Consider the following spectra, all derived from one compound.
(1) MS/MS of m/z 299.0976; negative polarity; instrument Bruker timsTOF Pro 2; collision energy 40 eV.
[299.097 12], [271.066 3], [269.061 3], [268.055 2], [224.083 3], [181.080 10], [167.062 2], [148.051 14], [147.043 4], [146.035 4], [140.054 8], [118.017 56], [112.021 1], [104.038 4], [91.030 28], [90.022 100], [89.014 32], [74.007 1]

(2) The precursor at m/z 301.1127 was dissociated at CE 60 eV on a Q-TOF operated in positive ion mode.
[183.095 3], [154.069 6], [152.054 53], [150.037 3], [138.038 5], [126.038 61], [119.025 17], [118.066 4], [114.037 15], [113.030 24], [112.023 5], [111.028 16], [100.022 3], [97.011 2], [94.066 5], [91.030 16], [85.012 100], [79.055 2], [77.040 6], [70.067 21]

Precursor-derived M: 300.1049 from 299.0976 as [M-H]-; 300.1054 from 301.1127 as [M+H]+.
Formula: C15H16N4OS
Fragment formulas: from the [M+H]+ precursor, 152.054 C8H10NS+; 126.038 C6H8NS+; 119.025 C6H3N2O+; 113.030 C5H7NS+; 70.067 C4H8N+
2D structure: Cc1nc2c(s1)C(N(C)C(=O)c1ccc(C#N)[nH]1)CCC2
